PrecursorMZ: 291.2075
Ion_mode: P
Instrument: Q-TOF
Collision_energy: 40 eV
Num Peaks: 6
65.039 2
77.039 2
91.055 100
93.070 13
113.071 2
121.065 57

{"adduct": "[M+H]+", "formula": "C17H26N2O2", "fragments": "121.065 C8H9O+; 93.070 C7H9+; 91.055 C7H7+", "diagnostic_ions": "91.055 = benzyl/tropylium", "smiles": "COc1ccccc1CN(C)C1CCN(C(C)(C)C)C1=O"}
